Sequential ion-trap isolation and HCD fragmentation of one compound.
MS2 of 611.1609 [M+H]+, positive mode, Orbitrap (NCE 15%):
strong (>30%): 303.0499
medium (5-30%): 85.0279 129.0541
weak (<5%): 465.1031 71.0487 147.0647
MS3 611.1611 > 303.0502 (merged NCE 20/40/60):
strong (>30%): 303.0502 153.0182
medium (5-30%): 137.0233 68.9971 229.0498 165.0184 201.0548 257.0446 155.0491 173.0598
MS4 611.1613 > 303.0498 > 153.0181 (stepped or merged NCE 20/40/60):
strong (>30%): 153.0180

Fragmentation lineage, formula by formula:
C27H31O16+ -(C12H20O9)-> C15H11O7+ -(C8H6O3)-> C7H5O4+
formula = C27H30O16
np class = Shikimates and Phenylpropanoids / Flavonoids / Flavonols
smiles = CC1OC(OCC2OC(Oc3c(-c4ccc(O)c(O)c4)oc4cc(O)cc(O)c4c3=O)C(O)C(O)C2O)C(O)C(O)C1O
name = RUTIN
